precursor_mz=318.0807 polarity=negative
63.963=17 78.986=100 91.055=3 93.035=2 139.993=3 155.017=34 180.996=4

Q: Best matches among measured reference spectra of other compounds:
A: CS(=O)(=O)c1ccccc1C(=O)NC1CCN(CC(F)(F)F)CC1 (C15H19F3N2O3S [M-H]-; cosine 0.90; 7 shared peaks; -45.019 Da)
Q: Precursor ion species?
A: [M-H]-
Q: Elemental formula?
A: C16H17NO4S
Q: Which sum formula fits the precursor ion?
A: C16H16NO4S-
Q: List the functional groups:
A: amide, sulfone, methoxy, benzene ring
Q: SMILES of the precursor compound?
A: COc1ccc(CNC(=O)c2ccccc2S(C)(=O)=O)cc1
Q: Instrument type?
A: Bruker timsTOF Pro 2
Q: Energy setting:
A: 40 eV
Q: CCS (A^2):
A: 177.1
